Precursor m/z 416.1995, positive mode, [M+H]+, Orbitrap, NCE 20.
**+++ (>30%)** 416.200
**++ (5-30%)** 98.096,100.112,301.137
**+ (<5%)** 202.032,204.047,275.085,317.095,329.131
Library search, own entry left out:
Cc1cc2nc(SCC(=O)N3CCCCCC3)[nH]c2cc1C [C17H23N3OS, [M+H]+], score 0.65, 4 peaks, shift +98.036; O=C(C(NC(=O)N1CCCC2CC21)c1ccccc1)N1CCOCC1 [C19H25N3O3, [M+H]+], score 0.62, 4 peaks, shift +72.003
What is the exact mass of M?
415.1930
Formula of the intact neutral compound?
C22H29N3O3S
Major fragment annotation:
329.131 C18H21N2O2S+, 317.095 C16H17N2O3S+, 301.137 C17H21N2OS+, 275.085 C14H15N2O2S+, 100.112 C6H14N+, 98.096 C6H12N+
Give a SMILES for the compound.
O=C(CSc1cn(CC(=O)N2CCOCC2)c2ccccc12)N1CCCCCC1
